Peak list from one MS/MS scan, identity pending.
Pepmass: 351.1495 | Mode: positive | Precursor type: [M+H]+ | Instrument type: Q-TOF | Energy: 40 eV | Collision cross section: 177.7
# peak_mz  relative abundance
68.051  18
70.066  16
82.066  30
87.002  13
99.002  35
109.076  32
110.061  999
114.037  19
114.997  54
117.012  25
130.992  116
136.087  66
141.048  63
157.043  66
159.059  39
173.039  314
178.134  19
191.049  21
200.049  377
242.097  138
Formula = C16H22N4O3S
Name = 2-methyl-5-[(1-{[1-(propan-2-yl)-1H-imidazol-4-yl]sulfonyl}pyrrolidin-3-yl)oxy]pyridine
Smiles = Cc1ccc(OC2CCN(S(=O)(=O)c3cn(C(C)C)cn3)C2)cn1
